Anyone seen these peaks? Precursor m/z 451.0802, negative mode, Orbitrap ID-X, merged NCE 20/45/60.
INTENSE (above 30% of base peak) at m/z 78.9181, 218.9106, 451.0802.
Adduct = [M-H]-
Neutral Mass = 452.0882
Formula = C19H25BrN4O2S
Smiles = CCN1CCN(C(CNS(=O)(=O)c2ccc(Br)cc2)c2cccnc2)CC1
